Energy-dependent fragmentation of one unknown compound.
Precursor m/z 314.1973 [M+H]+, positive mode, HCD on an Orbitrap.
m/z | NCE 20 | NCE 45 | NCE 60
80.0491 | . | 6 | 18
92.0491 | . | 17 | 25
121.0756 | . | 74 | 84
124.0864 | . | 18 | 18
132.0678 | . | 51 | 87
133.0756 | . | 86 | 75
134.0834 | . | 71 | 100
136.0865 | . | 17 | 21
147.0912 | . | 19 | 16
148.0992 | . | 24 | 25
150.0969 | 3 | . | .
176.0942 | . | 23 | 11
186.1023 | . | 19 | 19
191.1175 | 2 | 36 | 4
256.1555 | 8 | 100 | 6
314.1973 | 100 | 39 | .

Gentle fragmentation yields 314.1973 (C17H24N5O+) as the main ion, while stronger fragmentation makes 134.0834 (C8H10N2+) the main ion.
{"fragments": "256.1555 C14H18N5+, 191.1175 C11H15N2O+, 186.1023 C11H12N3+, 148.0992 C9H12N2+, 147.0912 C9H11N2+, 136.0865 C7H10N3+, 134.0834 C8H10N2+, 133.0756 C8H9N2+", "formula": "C17H23N5O", "smiles": "n1cc(C)c(C)nc1NCc1ccnc(N2CCOC(C)C2)c1"}
